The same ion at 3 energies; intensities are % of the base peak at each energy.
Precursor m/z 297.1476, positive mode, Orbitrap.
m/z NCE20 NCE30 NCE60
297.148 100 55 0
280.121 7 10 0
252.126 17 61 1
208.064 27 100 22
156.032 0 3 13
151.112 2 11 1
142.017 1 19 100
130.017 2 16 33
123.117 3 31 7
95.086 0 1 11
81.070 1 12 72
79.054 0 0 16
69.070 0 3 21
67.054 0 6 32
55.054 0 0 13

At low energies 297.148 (C14H22ClN4O+) dominates the spectrum; 142.017 (C5H5ClN3+) does so at high energies.
- Which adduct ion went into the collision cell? [M+H]+
- Which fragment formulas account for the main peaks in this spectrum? 280.121 C14H19ClN3O+, 252.126 C13H19ClN3+, 208.064 C10H11ClN3+, 156.032 C6H7ClN3+, 151.112 C10H15O+, 142.017 C5H5ClN3+, 130.017 C4H5ClN3+, 123.117 C9H15+
- Give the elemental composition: C14H21ClN4O
- What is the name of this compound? 3-[1-(5-chloropyrimidin-4-yl)piperidin-3-yl]-2,2-dimethylpropanamide
- Give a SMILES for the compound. CC(C)(CC1CCCN(c2ncncc2Cl)C1)C(N)=O
